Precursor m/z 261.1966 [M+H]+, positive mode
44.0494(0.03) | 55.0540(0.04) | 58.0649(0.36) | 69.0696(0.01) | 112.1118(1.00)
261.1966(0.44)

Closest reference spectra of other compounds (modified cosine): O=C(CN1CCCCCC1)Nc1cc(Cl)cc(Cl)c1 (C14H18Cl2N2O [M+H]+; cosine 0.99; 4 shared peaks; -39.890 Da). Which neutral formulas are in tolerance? C16H24N2O (+1.8 ppm), C13H25FN2O2 (-2.6 ppm), C14H29O2P (-4.6 ppm). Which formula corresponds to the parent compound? C16H24N2O. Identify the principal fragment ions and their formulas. 112.1118 C7H14N+, 58.0649 C3H8N+, 55.0540 C4H7+. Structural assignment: Cc1cccc(C)c1NC(=O)CN1CCCCCC1. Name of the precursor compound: Pincainide. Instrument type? Orbitrap ID-X. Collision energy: stepped or merged NCE 20/30/45/60.
